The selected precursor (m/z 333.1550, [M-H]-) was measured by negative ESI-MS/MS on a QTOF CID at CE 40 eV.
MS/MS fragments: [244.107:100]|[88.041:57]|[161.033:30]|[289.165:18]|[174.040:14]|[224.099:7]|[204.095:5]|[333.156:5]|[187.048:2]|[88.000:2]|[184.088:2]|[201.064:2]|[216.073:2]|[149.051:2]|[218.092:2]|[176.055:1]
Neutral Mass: 334.1617
Formula: C14H21F3N4O2
Precursor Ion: C14H20F3N4O2-
Fragments: 289.165 C13H20F3N4-; 244.107 C11H13F3N3-; 174.040 C7H5F3N2-; 161.033 C6H4F3N2-; 88.041 C3H6NO2-
Smiles: CN(C)C(=O)OCCN1CCC(c2nc(C(F)(F)F)c[nH]2)CC1
